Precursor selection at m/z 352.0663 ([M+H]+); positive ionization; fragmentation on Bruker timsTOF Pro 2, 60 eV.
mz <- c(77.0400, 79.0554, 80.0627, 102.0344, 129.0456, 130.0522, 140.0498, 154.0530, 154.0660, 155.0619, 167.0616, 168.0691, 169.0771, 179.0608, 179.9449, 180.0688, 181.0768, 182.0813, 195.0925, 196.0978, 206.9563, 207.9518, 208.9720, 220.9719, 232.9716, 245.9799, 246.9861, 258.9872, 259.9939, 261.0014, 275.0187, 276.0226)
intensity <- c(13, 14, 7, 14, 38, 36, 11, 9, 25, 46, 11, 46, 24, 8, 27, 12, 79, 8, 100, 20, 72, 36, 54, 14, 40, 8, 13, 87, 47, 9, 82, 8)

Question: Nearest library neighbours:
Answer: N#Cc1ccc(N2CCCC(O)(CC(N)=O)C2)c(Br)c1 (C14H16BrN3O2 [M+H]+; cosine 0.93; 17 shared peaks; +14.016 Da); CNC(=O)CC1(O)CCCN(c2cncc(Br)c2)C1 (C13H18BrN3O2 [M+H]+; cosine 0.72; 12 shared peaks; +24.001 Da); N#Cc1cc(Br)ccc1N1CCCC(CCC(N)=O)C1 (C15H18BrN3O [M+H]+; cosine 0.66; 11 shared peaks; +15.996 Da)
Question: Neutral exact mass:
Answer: 351.0582
Question: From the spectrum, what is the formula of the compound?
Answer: C15H18BrN3O2
Question: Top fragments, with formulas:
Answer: 275.0187 C13H12BrN2+, 258.9872 C12H8BrN2+, 195.0925 C13H11N2+
Question: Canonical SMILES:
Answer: CNC(=O)CC1(O)CCCN(c2ccc(C#N)cc2Br)C1
